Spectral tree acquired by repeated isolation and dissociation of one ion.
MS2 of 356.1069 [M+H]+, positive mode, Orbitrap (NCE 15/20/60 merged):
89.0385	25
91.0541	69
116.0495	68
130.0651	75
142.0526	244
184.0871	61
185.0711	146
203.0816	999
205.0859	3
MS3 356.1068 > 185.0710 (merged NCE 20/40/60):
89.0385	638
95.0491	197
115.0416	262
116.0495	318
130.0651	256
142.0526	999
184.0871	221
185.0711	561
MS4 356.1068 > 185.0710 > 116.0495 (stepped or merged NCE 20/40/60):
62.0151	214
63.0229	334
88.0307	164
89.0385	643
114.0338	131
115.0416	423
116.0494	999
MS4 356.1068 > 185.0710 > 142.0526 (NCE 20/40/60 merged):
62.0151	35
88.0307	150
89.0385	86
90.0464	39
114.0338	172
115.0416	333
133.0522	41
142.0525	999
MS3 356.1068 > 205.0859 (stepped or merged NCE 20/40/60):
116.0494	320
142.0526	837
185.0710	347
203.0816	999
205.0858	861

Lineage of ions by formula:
C18H18N3O3S+ -(C7H9NO2S)-> C11H9N2O+ -(C2H3O)-> C9H6N2+
1. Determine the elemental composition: C18H17N3O3S
2. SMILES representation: c1cccc(-n2nc(C(=O)NS(=O)(=O)c3ccc(C)cc3)cc2C)c1
